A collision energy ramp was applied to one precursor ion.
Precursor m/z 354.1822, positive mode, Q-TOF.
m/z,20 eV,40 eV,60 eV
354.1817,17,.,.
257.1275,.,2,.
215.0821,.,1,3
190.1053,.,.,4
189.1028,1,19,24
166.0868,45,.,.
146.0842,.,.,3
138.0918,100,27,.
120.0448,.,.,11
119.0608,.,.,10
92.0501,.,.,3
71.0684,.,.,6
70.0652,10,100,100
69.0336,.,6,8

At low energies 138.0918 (C8H12NO+) dominates the spectrum; 70.0652 (C4H8N+) does so at high energies.
Question: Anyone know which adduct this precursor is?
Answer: [M+H]+
Question: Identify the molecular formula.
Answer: C20H23N3O3
Question: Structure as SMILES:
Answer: Cc1nc(-c2ccc(NC(=O)C3CCCN3C(=O)C3CC3)cc2)oc1C
Question: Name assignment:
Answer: 1-cyclopropanecarbonyl-N-[4-(4,5-dimethyl-1,3-oxazol-2-yl)phenyl]pyrrolidine-2-carboxamide
